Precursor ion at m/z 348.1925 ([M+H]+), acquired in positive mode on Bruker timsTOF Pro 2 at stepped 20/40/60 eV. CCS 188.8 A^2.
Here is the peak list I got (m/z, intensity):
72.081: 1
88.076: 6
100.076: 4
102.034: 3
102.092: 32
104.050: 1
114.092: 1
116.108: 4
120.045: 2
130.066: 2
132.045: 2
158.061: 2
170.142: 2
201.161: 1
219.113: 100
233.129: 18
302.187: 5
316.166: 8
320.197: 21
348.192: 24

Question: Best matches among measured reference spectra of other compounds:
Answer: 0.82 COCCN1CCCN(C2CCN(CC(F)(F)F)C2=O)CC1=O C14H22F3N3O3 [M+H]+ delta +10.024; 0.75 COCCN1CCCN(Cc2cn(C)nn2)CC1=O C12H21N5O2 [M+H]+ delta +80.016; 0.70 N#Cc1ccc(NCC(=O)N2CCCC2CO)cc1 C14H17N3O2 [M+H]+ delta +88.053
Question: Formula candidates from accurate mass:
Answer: C18H25N3O4 (+2.1 ppm), C15H29ClF3NO2 (+3.8 ppm), C12H26N7O3P (+5.0 ppm), C17H28F2NO2P (+7.6 ppm); 35 CHNOPSFCl formulas within 10 ppm
Question: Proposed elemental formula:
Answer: C18H25N3O4
Question: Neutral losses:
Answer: CO (carbon monoxide) to 320.197; CH4O (methanol) to 316.166
Question: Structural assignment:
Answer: COCCN1CCCN(CC(O)COc2ccc(C#N)cc2)CC1=O
